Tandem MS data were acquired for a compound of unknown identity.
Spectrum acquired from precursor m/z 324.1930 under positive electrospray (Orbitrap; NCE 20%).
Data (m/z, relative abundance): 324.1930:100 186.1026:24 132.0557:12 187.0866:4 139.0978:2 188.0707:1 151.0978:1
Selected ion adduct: [M+H]+. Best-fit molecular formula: C17H21N7. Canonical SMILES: CN(C)c1cc(NC2CCN(c3cc(C#N)ccn3)CC2)ncn1.
